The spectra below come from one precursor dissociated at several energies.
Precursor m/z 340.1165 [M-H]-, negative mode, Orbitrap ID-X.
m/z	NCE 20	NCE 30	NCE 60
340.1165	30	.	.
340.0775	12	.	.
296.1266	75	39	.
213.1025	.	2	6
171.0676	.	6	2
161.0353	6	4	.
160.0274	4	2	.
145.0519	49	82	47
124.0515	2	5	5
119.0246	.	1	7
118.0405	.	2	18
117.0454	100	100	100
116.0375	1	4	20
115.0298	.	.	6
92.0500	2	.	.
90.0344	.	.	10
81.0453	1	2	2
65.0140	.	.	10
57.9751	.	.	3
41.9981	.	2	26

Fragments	296.1266 C14H14N7O-, 145.0519 C7H5N4-, 118.0405 C6H4N3-, 90.0344 C6H4N-, 41.9981 CNO-
Formula	C15H15N7O3
Smiles	Cn1cc(C(=O)NCCn2cc(-c3ccc(C(=O)O)cn3)nn2)cn1
